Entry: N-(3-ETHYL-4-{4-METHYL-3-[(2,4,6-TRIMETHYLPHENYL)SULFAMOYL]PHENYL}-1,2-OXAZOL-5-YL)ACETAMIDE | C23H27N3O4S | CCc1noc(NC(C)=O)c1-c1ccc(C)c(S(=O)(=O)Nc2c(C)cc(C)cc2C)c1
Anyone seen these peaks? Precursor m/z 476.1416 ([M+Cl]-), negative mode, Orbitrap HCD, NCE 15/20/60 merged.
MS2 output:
>30%: m/z 187.0630; 440.1649
5-30%: m/z 41.9980; 116.0499; 134.0967; 144.0810; 157.0888; 158.0966; 171.0554; 180.0115; 200.0945; 202.0500; 204.0478; 222.0584; 242.1050; 355.1474; 398.1544
<5%: m/z 156.0810; 201.1023; 315.1162
